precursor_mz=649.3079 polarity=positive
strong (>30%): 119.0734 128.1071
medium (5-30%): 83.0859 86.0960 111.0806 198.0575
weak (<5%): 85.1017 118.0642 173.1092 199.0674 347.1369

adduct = [2M+H]+
formula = C16H24N2O3S
fragments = 198.0575 C9H12NO2S+, 128.1071 C7H14NO+, 119.0734 C8H9N+, 111.0806 C7H11O+, 86.0960 C5H12N+, 85.1017 C6H13+, 83.0859 C6H11+
smiles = CC(NC(=O)CC(C)C1CC1)c1ccccc1NS(C)(=O)=O
instrument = Bruker timsTOF Pro 2
collision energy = 60 eV
ccs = 247.2
